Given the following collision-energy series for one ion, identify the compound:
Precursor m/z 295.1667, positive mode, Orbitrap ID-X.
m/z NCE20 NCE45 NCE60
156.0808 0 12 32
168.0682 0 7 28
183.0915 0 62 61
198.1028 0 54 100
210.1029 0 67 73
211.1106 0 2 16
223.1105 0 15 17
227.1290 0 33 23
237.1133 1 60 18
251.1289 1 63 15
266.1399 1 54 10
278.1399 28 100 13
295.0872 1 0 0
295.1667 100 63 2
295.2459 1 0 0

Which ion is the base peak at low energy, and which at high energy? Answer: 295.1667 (C16H19N6+) and 198.1028 (C12H12N3+), respectively.
1. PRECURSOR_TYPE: [M+H]+
2. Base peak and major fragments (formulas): 278.1399 C16H16N5+, 266.1399 C15H16N5+, 198.1028 C12H12N3+, 183.0915 C12H11N2+, 168.0682 C11H8N2+
3. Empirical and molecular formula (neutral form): C16H18N6
4. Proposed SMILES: NCc1ccc(-c2ccnc(Nc3cnn(C)c3)n2)cc1C
